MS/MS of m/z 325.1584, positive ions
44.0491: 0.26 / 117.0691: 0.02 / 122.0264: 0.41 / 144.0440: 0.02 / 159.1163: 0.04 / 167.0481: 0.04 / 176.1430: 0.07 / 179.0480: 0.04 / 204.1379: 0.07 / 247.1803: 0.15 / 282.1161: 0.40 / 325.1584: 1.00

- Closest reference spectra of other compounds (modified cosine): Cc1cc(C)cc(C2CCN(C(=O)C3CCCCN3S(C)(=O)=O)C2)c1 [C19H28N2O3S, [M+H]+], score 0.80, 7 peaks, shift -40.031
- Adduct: [M+H]+
- Neutral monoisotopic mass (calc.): 324.1508
- Formula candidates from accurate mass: C16H21F5O (-0.4 ppm), C9H24N8OS2 (-1.0 ppm), C16H24N2O3S (+1.1 ppm), C15H26ClFO4 (+2.3 ppm); 22 CHNOPSFCl formulas within 5 ppm
- From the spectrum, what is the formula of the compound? C16H24N2O3S
- Assign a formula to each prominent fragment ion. 282.1161 C14H20NO3S+; 122.0264 C3H8NO2S+; 44.0491 C2H6N+
- how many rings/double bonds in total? 6
- Which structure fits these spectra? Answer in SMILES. CN(CC(=O)N1CCCCC(c2ccccc2)C1)S(C)(=O)=O
- Instrument: Orbitrap ID-X
- Collision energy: NCE 20%
